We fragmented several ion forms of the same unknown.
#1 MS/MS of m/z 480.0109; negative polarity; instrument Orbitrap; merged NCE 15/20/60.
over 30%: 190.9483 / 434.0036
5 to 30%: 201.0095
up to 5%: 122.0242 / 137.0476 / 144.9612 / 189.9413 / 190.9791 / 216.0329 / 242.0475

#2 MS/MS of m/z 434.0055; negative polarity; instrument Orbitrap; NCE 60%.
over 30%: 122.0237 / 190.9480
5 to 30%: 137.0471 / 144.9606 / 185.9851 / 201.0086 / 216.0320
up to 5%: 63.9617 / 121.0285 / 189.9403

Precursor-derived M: 435.0127 from 480.0109 as [M+HCOO]-; 435.0128 from 434.0055 as [M-H]-.
- Assigned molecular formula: C17H19Cl2NO4S2
- For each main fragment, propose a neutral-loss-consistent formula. from the [M+HCOO]- precursor, 216.0329 C8H10NO4S-, 144.9612 C6H3Cl2-
- Proposed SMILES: COc1ccc(S(=O)(=O)NCCSCc2ccc(Cl)cc2Cl)cc1OC
- Name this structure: N-{2-[(2,4-dichlorobenzyl)sulfanyl]ethyl}-3,4-dimethoxybenzenesulfonamide
